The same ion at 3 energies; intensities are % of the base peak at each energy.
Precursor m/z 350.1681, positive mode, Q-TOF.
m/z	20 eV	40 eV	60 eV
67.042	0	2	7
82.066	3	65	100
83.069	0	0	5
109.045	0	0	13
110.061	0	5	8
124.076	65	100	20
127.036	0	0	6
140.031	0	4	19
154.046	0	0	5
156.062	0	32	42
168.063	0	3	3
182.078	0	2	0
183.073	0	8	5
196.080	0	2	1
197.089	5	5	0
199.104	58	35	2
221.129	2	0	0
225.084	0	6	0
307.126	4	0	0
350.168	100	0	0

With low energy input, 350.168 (C18H22F2N3O2+) is the prominent product ion; with high energy input, 82.066 (C5H8N+) is.
ADDUCT: [M+H]+
FORMULA: C18H21F2N3O2
SMILES: Cc1noc(C)c1C(C)C(=O)N1CCN(c2cc(F)ccc2F)CC1
